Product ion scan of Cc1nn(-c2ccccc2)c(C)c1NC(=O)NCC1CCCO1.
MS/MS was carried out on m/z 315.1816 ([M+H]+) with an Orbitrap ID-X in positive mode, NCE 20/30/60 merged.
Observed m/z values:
[84.0805:0.08](C5H10N+) [85.0648:0.07](C5H9O+) [91.0540:0.27] [93.0570:0.04](C6H7N+) [95.0488:0.05](C6H7O+) [95.0601:0.06](C5H7N2+) [102.0912:0.12](C5H12NO+) [117.0695:0.06] [118.0648:0.33] [121.0391:0.04](C6H5N2O+) [122.0471:0.05](C6H6N2O+) [130.0649:0.04] [144.0804:0.06] [156.0806:0.06](C11H10N+) [171.0916:0.09](C11H11N2+) [182.0926:0.06] [184.1118:0.07] [202.1227:0.82] [214.0977:1.00](C12H12N3O+) [315.1817:0.31](C17H23N4O2+).
